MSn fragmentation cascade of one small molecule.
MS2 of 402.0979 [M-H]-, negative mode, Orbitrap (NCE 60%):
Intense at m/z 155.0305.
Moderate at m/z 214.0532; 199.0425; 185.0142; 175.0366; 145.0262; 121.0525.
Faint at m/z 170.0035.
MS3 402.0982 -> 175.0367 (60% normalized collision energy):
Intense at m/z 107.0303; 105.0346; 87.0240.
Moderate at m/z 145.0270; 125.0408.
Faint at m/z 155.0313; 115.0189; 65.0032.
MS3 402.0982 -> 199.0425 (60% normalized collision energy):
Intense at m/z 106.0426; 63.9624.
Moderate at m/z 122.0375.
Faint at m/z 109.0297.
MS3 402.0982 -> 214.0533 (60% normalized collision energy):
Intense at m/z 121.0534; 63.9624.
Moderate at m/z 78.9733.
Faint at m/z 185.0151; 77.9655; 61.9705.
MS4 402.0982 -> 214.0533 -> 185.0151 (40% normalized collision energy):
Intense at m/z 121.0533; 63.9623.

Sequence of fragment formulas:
C18H19F3NO4S- -(C9H8F3NO)-> C9H11O3S-
C18H19F3NO4S- -(C9H7F3O)-> C9H12NO3S- -(C2H5)-> C7H7NO3S-
- What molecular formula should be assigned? C18H20F3NO4S
- Proposed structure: CCOc1ccc(S(=O)(=O)NCC(O)c2ccc(C(F)(F)F)cc2)cc1C
